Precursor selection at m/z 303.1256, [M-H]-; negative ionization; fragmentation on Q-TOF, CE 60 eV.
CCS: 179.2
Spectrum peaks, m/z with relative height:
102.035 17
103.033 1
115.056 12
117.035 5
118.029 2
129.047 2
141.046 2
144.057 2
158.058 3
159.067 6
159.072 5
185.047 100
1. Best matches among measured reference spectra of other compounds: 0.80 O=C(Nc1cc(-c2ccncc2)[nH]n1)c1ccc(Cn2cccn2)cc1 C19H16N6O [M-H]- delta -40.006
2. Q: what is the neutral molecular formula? C18H16N4O
3. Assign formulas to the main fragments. 185.047 C9H5N4O-, 115.056 C9H7-, 102.035 C7H4N-
4. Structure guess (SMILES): O=C(Nc1cc(-c2ccncc2)n[nH]1)C1(c2ccccc2)CC1
